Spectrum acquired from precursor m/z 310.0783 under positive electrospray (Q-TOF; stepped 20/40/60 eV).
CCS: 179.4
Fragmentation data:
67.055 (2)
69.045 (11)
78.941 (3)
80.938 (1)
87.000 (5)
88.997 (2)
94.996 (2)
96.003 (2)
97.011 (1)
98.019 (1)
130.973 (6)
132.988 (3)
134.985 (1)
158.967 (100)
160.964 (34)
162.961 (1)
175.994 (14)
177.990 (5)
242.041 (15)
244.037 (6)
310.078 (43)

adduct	[M+H]+
formula	C14H16ClN3OS
rdbe	8
smiles	c1nccn1CC1CC(NC(=O)c2scc(C)c2Cl)C1
